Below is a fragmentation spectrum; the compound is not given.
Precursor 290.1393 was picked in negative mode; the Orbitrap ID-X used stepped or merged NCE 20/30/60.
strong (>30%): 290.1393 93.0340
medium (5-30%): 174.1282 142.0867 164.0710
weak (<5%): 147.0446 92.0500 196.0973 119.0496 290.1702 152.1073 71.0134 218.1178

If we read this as [M-H]-, the neutral should be 290.1393 + 1.0073 = 291.1466 Da.
9 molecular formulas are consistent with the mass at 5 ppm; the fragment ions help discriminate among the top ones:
C16H21NO4 -1.7 ppm, 100%
C10H22N5O3P +1.9 ppm, 96%
C9H18FN7O3 +3.6 ppm, 96%
Top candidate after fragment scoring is C16H21NO4 at -1.7 ppm with RDBE 7.
Reading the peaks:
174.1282 C12H16N-, loss of C4H4O4
164.0710 C9H10NO2-, loss of C7H10O2
147.0446 C9H7O2-, loss of C7H13NO2
142.0867 C7H12NO2-, loss of C9H8O2
93.0340 C6H5O-, loss of C10H15NO3
Annotation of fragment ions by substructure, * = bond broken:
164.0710 *N(*)C(=O)C(C)Oc1ccccc1
147.0446 *C(=O)C(C)Oc1ccccc1
142.0867 *N1CCC(CC(=O)O)CC1
93.0340 *Oc1ccccc1
The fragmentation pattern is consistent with CC(Oc1ccccc1)C(=O)N1CCC(CC(=O)O)CC1, formula C16H21NO4.
Exact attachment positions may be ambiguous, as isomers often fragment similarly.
